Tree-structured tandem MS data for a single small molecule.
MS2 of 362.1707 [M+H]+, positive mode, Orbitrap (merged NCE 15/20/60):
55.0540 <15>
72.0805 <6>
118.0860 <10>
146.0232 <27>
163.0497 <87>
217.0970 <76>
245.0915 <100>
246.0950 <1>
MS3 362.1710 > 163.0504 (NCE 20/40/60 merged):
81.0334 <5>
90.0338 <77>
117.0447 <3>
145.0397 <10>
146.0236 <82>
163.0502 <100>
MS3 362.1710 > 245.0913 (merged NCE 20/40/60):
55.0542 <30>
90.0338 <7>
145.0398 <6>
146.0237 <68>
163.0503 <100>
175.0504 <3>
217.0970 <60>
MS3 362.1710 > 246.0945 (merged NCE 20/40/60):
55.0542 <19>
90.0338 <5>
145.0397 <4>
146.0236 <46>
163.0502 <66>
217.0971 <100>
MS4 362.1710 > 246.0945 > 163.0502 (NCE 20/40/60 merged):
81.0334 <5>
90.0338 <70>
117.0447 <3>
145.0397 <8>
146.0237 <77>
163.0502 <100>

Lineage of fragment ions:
C18H24N3O5+ -(C10H17NO3)-> C8H7N2O2+
C18H24N3O5+ -(C5H11NO2)-> C13H13N2O3+
formula	C18H23N3O5
smiles	CC(C)C(NC(=O)C(C(C)C)n1c(=O)[nH]c2ccccc2c1=O)C(=O)O
